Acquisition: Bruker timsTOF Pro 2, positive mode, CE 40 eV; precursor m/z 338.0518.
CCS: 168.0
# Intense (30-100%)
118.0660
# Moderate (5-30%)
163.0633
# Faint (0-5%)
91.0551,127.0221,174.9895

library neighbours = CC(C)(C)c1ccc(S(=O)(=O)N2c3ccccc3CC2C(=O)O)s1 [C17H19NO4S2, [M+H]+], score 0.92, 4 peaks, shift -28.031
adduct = [M+H]+
formula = C15H15NO4S2
precursor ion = C15H16NO4S2+
smiles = Cc1cc(S(=O)(=O)N2c3ccccc3CC2C(=O)O)sc1C
name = 1-[(4,5-dimethylthiophen-2-yl)sulfonyl]-2,3-dihydro-1H-indole-2-carboxylic acid
